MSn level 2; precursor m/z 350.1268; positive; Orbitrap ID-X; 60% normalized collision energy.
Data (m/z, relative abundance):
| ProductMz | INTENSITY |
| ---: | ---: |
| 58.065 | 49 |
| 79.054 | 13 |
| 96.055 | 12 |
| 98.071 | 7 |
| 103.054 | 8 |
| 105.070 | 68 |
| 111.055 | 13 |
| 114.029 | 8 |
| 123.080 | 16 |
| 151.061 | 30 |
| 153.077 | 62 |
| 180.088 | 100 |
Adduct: [M+H]+
Neutral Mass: 349.1209
Precursor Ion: C15H20N5O3S+
Formula: C15H19N5O3S
Groups: lactam; sulfonamide; benzene ring
Smiles: Cc1ccc(S(=O)(=O)NCc2nnc3n2CCN(C)C3=O)c(C)c1
